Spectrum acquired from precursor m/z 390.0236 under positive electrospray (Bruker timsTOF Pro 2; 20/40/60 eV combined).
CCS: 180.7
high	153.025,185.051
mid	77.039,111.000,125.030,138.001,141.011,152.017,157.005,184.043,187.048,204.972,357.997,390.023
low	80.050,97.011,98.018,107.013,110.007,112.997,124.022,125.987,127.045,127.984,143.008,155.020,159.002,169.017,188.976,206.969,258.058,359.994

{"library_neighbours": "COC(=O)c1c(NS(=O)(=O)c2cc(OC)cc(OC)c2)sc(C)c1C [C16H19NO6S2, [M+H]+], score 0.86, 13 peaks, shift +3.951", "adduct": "[M+H]+", "formula": "C15H16ClNO5S2", "diagnostic_ions": "77.039 = phenyl", "rdbe": "8", "smiles": "COC(=O)c1c(NS(=O)(=O)c2ccc(OC)c(Cl)c2)sc(C)c1C", "name": "methyl 2-(3-chloro-4-methoxybenzenesulfonamido)-4,5-dimethylthiophene-3-carboxylate"}
